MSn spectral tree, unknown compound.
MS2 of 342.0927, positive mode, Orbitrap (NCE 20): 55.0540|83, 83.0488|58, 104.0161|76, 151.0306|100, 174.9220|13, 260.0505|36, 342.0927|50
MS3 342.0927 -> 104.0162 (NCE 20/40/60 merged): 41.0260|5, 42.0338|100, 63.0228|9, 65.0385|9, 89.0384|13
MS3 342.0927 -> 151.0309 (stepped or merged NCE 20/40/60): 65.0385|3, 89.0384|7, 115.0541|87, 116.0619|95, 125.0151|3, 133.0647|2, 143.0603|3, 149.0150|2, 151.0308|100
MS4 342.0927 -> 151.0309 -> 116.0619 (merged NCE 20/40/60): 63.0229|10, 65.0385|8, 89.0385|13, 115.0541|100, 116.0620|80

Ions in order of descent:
C16H21ClNO3S+ -(C13H15ClO2)-> C3H6NOS+
C16H21ClNO3S+ -(C7H13NO3S)-> C9H8Cl+ -(Cl)-> C9H8+
Q: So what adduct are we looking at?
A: [M+H]+
Q: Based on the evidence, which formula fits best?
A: C16H20ClNO3S
Q: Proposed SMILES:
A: c1ccc(Cl)c(C2CCN(C(=O)C3CCC3)CCS2(=O)=O)c1
